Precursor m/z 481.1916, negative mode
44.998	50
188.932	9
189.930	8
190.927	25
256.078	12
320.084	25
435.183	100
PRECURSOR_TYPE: [M+HCOO]-
MONOISOTOPIC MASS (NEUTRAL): 436.1933
Candidate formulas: C24H28N4O2S (+0.2 ppm), C12H28F3N8O4P (+2.5 ppm), C13H31ClF2N8O2S (-3.0 ppm), C14H29N8O6P (-3.1 ppm), C16H27ClF2N8O2 (+4.7 ppm); 83 CHNOPSFCl formulas within 5 ppm
Write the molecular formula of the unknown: C24H28N4O2S
Functional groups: amide; thioether; benzene ring; imidazole
Output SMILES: Cc1ccc(CNC(=O)c2ccc(-n3ccnc3SCC(=O)NC(C)(C)C)cc2)cc1
Which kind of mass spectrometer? Orbitrap ID-X
Energy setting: 20% (normalized)
